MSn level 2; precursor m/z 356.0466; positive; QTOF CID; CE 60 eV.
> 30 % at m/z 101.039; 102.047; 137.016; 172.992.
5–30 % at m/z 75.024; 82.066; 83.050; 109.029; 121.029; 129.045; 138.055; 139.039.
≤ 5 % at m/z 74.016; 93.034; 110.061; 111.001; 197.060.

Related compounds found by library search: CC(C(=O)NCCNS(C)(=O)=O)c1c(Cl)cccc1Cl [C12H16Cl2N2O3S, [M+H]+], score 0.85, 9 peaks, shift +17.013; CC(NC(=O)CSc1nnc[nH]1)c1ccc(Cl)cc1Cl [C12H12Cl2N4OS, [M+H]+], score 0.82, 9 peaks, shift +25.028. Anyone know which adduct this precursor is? [M+H]+. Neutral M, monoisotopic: 355.0378. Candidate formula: C16H15Cl2NO4. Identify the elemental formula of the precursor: C16H16Cl2NO4+. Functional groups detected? carboxylic acid, amide, benzene ring, furan, aryl chloride. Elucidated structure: Cc1coc(CC(=O)O)c1C(=O)NC(C)c1ccc(Cl)cc1Cl.
